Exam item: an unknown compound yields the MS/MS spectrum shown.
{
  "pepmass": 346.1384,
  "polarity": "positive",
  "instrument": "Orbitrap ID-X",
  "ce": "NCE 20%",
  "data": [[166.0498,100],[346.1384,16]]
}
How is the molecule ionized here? [M+H]+. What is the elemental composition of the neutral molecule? C17H19N3O5. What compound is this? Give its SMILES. COc1cc(=O)n(C)cc1C(=O)N1CCN(C(=O)c2ccco2)CC1.
